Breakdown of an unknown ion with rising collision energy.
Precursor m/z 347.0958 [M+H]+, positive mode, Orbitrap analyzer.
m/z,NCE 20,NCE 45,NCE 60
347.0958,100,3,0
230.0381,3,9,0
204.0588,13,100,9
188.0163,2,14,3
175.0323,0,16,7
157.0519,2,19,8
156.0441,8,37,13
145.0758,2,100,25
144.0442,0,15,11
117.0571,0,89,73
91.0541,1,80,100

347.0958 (C19H15N4OS+) is most intense at low collision energy but is overtaken by 91.0541 (C7H7+) at high collision energy.
formula: C19H14N4OS
smiles: c1ccc(Cc2nnc3n2N=C(c2cc4ccccc4o2)CS3)cc1
